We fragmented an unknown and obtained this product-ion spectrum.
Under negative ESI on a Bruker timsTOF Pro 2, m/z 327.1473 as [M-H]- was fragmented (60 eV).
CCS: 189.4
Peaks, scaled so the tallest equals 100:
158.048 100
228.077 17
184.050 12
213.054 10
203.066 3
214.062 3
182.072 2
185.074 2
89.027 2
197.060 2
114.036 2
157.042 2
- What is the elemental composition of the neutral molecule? C17H20N4O3
- Give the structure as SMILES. Cc1nc2cc(C(=O)NC(C)CN3CCCC3=O)ccc2c(=O)[nH]1
